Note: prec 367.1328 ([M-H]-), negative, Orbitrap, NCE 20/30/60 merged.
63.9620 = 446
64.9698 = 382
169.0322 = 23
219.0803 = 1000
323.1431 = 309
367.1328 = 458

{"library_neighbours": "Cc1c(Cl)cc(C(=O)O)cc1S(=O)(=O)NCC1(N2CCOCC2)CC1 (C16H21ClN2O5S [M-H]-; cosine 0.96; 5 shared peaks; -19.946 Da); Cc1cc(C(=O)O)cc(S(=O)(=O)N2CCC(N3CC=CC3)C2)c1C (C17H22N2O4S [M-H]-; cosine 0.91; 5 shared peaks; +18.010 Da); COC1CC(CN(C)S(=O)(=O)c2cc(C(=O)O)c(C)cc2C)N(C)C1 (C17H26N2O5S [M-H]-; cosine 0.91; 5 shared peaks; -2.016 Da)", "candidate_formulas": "C20H21ClN4O (-0.8 ppm), C17H24N2O5S (-1.4 ppm), C10H18F6N6O2 (+1.4 ppm); 48 CHNOPSFCl formulas within 5 ppm", "formula": "C17H24N2O5S", "fragments": "323.1431 C16H23N2O3S-, 219.0803 C8H15N2O3S-, 64.9698 HO2S-, 63.9620 O2S-", "smiles": "Cc1cc(S(=O)(=O)N2CCC3OCCN(C)C3C2)cc(C(=O)O)c1C"}
